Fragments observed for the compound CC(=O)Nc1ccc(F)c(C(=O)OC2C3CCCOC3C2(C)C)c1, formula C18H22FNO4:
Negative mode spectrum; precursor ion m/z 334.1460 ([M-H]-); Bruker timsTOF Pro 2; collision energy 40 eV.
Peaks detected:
30-100%: [151.044, 152.051, 250.089, 292.136, 334.147]
5-30%: [109.034, 110.041, 132.045, 136.020, 153.023, 200.035, 208.078]
0-5%: [148.057, 154.031, 188.072, 215.058]
CCS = 187.1
